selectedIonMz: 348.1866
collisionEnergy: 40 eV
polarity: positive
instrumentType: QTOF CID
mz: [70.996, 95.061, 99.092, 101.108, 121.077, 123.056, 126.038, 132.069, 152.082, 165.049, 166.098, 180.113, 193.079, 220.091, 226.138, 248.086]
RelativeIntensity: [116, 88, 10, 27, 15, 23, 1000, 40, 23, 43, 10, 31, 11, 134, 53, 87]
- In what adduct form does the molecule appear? [M+H]+
- Neutral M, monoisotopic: 347.1780
- Candidate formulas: C12H28F2N3O4P (+2.2 ppm), C9H27ClFN9S (+3.0 ppm), C13H25N5O6 (-3.3 ppm), C17H25N5OS (+3.9 ppm), C19H26ClN3O (+8.3 ppm); 35 CHNOPSFCl formulas within 10 ppm
- Proposed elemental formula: C17H25N5OS
- In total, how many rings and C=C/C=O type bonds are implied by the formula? 8
- Structure, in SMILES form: C(C)c1nc(CN2CCCN(C(=O)Cn3cc(C)cn3)CC2)cs1
